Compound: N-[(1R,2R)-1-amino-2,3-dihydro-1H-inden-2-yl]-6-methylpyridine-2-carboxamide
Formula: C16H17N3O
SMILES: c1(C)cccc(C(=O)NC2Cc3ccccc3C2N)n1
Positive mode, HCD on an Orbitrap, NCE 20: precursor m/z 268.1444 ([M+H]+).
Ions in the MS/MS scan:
{"peak_list": {"110.060": 5.4,"233.108": [25.5, "C16H13N2+"],"251.118": [100.0, "C16H15N2O+"]}}
